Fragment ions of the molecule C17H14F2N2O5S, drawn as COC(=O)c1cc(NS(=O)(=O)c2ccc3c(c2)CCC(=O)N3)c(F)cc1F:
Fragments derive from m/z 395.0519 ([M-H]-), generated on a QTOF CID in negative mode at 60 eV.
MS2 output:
mz,intensity,formula
87.012,11,C6HN-
107.018,46,
127.024,100,
135.013,10,
146.061,17,C9H8NO-
165.023,23,
170.979,15,C6H2FNO2S-
171.013,11,
186.038,73,C8H6F2NO2-
203.061,6,
229.992,10,C8H5FNO4S-
231.057,27,
232.064,18,
251.062,26,
252.071,24,
271.070,13,
307.036,6,C14H9F2N2O2S-
335.031,17,C15H9F2N2O3S-
Ion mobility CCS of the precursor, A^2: 188.2
